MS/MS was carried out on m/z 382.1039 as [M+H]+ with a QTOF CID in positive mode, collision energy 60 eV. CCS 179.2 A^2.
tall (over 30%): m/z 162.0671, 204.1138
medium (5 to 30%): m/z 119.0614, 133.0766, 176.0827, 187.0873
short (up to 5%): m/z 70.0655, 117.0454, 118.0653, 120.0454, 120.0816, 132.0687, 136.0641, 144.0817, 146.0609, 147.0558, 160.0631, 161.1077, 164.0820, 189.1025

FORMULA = C17H17F2N3O3S
SMILES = NC(=O)c1ccc(N2CCCC2)c(NS(=O)(=O)c2ccc(F)cc2F)c1
